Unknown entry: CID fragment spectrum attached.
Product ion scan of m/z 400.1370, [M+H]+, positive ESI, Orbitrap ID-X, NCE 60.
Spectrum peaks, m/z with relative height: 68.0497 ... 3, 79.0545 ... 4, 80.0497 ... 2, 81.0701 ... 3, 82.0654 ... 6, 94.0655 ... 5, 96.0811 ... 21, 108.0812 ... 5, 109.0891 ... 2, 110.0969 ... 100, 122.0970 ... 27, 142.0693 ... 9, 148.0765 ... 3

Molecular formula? C17H25N3O4S2
SMILES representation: CCNS(=O)(=O)c1ccc(C(=O)N=S2(=O)CCCC3(CCCN3)C2)cc1
